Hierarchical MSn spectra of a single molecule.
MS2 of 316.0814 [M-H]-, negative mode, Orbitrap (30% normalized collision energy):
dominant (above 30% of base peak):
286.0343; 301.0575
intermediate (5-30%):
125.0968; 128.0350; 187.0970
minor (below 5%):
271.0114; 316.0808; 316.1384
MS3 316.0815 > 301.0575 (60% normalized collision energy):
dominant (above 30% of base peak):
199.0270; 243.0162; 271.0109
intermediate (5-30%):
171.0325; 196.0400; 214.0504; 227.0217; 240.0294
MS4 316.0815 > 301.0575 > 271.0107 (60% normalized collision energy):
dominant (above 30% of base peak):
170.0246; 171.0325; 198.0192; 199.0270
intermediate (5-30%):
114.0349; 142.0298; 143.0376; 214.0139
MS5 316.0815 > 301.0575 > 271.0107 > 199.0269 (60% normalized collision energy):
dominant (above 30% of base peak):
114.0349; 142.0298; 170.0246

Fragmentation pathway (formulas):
C16H14NO6- -(CH3)-> C15H11NO6- -(C2H6)-> C13H5NO6-
1. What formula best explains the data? C16H15NO6
2. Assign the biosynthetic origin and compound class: Alkaloids / Anthranilic acid alkaloids
3. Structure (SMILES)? COc1c(O)ccc2c(=O)c3c(O)cc(O)c(OC)c3n(C)c12
4. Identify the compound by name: buxifoliadine-H
